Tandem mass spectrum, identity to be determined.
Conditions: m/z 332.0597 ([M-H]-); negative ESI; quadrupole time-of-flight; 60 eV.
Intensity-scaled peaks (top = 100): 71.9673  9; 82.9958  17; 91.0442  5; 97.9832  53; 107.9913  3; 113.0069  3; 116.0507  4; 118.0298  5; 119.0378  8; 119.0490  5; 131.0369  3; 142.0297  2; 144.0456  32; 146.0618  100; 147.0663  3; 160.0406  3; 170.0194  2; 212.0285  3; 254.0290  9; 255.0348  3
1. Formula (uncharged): C16H15NO5S
2. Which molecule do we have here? 2-(2,3-dihydro-1-benzofuran-5-yl)-2-[(3-methoxythiophen-2-yl)formamido]acetic acid
3. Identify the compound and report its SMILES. OC(=O)C(NC(=O)c1sccc1OC)c1ccc2c(c1)CCO2
